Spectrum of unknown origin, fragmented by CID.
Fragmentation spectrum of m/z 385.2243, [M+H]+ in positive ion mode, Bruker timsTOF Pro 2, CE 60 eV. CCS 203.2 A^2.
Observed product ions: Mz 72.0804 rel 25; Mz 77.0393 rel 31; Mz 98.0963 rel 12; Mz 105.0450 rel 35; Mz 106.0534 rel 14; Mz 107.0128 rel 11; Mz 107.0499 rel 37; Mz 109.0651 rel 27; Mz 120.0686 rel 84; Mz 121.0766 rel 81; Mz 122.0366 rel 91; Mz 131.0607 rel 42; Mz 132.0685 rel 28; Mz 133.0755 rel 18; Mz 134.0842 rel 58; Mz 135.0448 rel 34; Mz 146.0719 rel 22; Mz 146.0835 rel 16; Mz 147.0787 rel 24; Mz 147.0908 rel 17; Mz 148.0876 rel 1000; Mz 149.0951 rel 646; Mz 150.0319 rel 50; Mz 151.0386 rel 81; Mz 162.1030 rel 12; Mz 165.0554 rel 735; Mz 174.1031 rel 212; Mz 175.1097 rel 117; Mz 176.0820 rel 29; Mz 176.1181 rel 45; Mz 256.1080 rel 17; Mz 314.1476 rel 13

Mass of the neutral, [M+H]+ basis: 385.2243 - 1.0073 = 384.2170 Da
59 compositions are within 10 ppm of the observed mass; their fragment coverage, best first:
C18H29FN4O4 -0.7 ppm, 92%
C21H28N4O3 +2.3 ppm, 92%
C18H32N4O3S -6.5 ppm, 92%
Equal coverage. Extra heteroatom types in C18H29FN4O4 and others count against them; C21H28N4O3 stands (+2.3 ppm, RDBE 10).
Product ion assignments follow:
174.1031 C10H12N3+, loss of C11H17NO3
165.0554 C9H9O3+, loss of C12H20N4
151.0386 C8H7O3+, loss of C13H22N4
148.0876 C8H10N3+, loss of C13H19NO3
134.0842 C8H10N2+, loss of C13H19N2O3
121.0766 C7H9N2+, loss of C14H20N2O3
120.0686 C7H8N2+, loss of C14H21N2O3
Spectrum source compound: CCN1CCN(c2cc(CNC(=O)c3ccc(OC)cc3OC)ccn2)CC1, C21H28N4O3.
